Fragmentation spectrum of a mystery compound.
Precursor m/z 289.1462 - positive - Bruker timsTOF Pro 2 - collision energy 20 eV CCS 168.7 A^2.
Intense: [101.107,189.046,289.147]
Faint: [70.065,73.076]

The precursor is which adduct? [M+H]+. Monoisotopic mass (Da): 288.1386. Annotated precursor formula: C15H18FN4O+. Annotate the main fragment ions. 189.046 C10H6FN2O+, 101.107 C5H13N2+, 70.065 C4H8N+. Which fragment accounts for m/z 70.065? C4H8N+. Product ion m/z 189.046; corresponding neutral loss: C5H12N2. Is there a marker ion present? 70.065 = pyrrolinium (proline/pyrrolidine immonium). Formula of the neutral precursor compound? C15H17FN4O. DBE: 9. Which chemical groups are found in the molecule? amide, secondary amine, benzene ring, pyrrolidine, pyrazole, aryl fluoride. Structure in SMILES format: CN(C(=O)c1c[nH]nc1-c1ccc(F)cc1)C1CCNC1.
